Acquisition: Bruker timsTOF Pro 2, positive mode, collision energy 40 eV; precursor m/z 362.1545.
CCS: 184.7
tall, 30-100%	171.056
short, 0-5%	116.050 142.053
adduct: [M+H]+
candidate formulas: C14H26ClF2NO5 (+1.3 ppm), C18H23N3O3S (+3.4 ppm), C14H23N3O8 (-3.6 ppm), C18H26ClF2NS (+8.2 ppm); 77 CHNOPSFCl formulas within 10 ppm
formula: C18H23N3O3S
fragments: 171.056 C10H7N2O+
rdbe: 9
smiles: CN(C(=O)c1ccn(-c2ccccc2)n1)C1CCCCC1S(C)(=O)=O
name: N-(2-methanesulfonylcyclohexyl)-N-methyl-1-phenyl-1H-pyrazole-3-carboxamide
